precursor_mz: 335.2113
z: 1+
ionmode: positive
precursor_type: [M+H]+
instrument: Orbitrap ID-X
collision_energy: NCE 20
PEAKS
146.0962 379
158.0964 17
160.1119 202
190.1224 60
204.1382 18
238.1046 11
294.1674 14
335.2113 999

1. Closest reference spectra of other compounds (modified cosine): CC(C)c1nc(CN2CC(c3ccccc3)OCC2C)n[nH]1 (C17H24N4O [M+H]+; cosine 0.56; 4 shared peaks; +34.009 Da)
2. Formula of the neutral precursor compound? C22H26N2O
3. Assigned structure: Cc1c(C)n(CC(O)CN2CCc3ccccc3C2)c2ccccc12
